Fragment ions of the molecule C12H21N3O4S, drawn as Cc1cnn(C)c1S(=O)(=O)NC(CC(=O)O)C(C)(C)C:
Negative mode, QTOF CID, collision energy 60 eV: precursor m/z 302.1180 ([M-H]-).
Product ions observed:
major, >30%	174.0348 [C5H8N3O2S-] 77.9648 [NO2S-]
moderate, 5-30%	95.0490 [C6H7O-] 79.9806 [H2NO2S-]
minor, <5%	78.9722 [HNO2S-]
CCS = 171.9
